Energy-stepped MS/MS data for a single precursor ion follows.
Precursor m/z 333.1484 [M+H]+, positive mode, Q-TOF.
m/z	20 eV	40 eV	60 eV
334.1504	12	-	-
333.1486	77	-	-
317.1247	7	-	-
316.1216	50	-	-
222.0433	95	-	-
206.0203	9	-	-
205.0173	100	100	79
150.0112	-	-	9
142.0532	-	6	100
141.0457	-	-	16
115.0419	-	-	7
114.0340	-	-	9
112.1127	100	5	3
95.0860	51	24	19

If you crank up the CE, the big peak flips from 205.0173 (C10H6ClN2O+) to 142.0532 (C9H6N2+).
1. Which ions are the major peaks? 316.1216 C17H19ClN3O+; 222.0433 C10H9ClN3O+; 205.0173 C10H6ClN2O+; 142.0532 C9H6N2+; 112.1127 C7H14N+; 95.0860 C7H11+
2. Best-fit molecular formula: C17H21ClN4O
3. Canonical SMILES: NCC1CCC(NC(=O)c2ccn(-c3ccc(Cl)cc3)n2)CC1
